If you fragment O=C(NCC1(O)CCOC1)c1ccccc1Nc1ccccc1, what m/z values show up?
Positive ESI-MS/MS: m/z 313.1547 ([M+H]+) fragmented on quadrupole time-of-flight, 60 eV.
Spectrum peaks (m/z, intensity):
low [0-5%] at m/z 151.0553 178.0659.
mid [5-30%] at m/z 166.0660 195.0691.
high [30-100%] at m/z 167.0737 196.0765.
Ion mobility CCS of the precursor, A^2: 176.4
